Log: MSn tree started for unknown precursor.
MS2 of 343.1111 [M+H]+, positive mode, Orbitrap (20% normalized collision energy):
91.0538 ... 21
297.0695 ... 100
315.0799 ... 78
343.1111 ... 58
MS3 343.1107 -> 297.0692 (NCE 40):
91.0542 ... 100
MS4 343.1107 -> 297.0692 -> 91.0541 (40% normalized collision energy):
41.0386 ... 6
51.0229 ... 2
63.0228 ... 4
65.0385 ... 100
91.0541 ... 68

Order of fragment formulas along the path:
C18H19N2O3S+ -(C2H6O)-> C16H13N2O2S+ -(C9H6N2O2S)-> C7H7+
formula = C18H18N2O3S
name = ethyl 3-benzyl-2,5-dimethyl-4-oxo-3,4-dihydrothieno[3,4-d]pyrimidine-7-carboxylate
smiles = CCOC(=O)c1sc(C)c2c(=O)n(Cc3ccccc3)c(C)nc12
